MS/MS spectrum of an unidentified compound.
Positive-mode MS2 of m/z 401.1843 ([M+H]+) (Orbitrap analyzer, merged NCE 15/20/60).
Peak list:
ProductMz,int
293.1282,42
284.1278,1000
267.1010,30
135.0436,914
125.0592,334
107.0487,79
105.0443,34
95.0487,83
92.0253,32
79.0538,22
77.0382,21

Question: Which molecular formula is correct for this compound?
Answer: C25H24N2O3
Question: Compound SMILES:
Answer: c12ccccc1c(C(CNC(=O)c1cccc(OC)c1)c1ccc(OC)cc1)c[nH]2
